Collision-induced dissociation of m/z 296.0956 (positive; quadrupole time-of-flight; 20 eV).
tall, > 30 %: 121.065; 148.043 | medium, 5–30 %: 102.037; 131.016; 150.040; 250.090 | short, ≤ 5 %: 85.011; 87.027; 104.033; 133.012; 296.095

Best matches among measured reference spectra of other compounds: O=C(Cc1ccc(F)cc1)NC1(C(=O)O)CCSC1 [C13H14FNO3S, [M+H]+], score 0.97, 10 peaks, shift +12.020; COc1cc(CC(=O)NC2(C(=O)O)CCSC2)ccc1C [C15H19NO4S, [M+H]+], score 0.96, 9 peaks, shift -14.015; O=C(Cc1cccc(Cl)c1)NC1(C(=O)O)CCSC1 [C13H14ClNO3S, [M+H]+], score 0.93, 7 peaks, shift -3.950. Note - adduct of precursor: [M+H]+. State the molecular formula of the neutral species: C14H17NO4S. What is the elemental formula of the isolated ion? C14H18NO4S+. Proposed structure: COc1cccc(CC(=O)NC2(C(=O)O)CCSC2)c1.
